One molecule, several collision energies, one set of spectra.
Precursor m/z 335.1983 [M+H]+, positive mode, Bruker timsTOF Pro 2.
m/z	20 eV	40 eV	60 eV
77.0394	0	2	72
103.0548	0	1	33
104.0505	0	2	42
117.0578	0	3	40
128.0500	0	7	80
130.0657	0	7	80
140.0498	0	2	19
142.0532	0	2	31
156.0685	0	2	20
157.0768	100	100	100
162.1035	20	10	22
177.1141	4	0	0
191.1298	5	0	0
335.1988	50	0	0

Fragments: 162.1035 C9H12N3+; 157.0768 C10H9N2+; 156.0685 C10H8N2+; 142.0532 C9H6N2+; 140.0498 C10H6N+; 128.0500 C9H6N+; 77.0394 C6H5+
Formula: C19H22N6
Smiles: c1ccc(-n2cc(CNCC3CCCN3c3cccnn3)cn2)cc1
Name: [(1-phenyl-1H-pyrazol-4-yl)methyl]({[1-(pyridazin-3-yl)pyrrolidin-2-yl]methyl})amine
